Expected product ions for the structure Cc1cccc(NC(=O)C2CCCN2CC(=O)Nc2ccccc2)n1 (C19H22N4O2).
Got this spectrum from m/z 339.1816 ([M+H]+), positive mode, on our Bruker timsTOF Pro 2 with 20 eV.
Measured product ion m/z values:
x=109.0767 y=5
x=203.1189 y=100
x=218.1300 y=16
x=231.1137 y=7
x=321.1720 y=3
x=339.1823 y=58
Ion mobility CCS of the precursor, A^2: 185.3
